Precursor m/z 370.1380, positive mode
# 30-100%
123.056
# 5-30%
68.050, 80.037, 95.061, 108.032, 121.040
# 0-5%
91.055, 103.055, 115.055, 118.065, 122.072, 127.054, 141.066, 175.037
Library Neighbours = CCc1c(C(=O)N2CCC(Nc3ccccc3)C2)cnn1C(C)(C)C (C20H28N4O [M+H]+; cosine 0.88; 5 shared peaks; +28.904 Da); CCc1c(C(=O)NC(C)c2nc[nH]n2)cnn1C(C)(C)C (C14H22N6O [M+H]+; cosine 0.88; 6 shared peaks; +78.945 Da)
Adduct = [M+H]+
Neutral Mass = 369.1300
Candidate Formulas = C17H18F3N3O3 (+1.9 ppm), C25H17F2N (-5.9 ppm), C16H20FN3O6 (-7.8 ppm); 94 CHNOPSFCl formulas within 10 ppm
Formula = C17H18F3N3O3
Precursor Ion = C17H19F3N3O3+
Groups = amide; benzene ring; morpholine; imidazole; trifluoromethyl
Name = 4-(4-ethyl-1H-imidazole-5-carbonyl)-2-[3-(trifluoromethoxy)phenyl]morpholine
Smiles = CCc1nc[nH]c1C(=O)N1CCOC(c2cccc(OC(F)(F)F)c2)C1
Instrument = Bruker timsTOF Pro 2
Collision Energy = 60 eV
Ccs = 181.5
